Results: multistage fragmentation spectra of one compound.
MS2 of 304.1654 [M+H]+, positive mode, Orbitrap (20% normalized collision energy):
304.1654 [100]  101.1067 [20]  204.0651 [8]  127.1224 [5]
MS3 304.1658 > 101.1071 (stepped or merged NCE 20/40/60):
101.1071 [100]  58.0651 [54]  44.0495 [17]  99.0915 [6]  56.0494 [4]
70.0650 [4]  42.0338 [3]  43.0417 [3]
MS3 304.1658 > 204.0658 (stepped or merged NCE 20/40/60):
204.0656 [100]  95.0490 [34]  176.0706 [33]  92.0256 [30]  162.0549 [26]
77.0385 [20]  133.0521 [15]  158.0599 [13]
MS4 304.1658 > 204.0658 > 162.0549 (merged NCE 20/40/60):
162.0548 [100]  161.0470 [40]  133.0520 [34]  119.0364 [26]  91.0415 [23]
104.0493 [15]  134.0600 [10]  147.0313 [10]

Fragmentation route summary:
C16H22N3O3+ -(C11H9NO3)-> C5H13N2+
C16H22N3O3+ -(C5H12N2)-> C11H10NO3+ -(C2H2O)-> C9H8NO2+
Question: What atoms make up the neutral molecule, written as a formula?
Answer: C16H21N3O3
Question: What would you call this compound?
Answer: 1-(3-methoxyphenyl)-3-(4-methylpiperazin-1-yl)pyrrolidine-2,5-dione
Question: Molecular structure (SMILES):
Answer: COc1cccc(N2C(=O)CC(N3CCN(C)CC3)C2=O)c1
